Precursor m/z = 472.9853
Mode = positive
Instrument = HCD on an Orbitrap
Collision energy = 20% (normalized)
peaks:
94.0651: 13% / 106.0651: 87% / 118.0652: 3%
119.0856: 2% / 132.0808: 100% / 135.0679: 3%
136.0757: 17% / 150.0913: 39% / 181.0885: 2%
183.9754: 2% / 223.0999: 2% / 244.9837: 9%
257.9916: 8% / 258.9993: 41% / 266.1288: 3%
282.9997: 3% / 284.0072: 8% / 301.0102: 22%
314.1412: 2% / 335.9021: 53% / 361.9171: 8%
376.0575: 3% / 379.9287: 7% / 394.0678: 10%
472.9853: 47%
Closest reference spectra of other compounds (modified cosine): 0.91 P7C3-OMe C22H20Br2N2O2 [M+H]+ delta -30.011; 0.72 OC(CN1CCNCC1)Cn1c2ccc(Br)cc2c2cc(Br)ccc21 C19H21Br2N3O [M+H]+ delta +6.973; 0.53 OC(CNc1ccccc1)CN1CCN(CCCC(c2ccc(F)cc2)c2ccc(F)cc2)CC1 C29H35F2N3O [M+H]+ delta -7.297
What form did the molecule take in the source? [M+H]+
Which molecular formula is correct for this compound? C21H18Br2N2O
Class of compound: Benzene and substituted derivatives / Biphenyls and derivatives
Annotation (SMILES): OC(CNc1ccccc1)Cn1c2ccc(Br)cc2c2cc(Br)ccc21
Which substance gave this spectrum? P7C3
